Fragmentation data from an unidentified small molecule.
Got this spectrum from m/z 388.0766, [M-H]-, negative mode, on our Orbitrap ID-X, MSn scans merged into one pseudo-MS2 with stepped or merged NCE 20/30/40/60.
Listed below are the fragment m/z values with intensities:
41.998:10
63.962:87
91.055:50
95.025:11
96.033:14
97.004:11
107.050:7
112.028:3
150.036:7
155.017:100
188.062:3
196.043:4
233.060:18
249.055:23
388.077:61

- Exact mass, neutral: 389.0846
- Write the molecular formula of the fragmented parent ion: C18H15FN3O4S-
- Give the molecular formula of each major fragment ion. 155.017 C7H7O2S-, 150.036 C8H5FNO-, 96.033 C4H4N2O-, 95.025 C4H3N2O-, 91.055 C7H7-, 63.962 O2S-, 41.998 CNO-
- m/z 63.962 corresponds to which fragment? O2S-
- From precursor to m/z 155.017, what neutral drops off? C11H8FN3O2
- Any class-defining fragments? 41.998 = cyanate
- Based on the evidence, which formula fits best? C18H16FN3O4S
- rdbe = 12
- Annotated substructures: amide; benzene ring; imidazole; aryl fluoride
- In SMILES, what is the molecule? Cc1ccc(S(=O)(=O)n2ccn(CC(=O)Nc3cccc(F)c3)c2=O)cc1
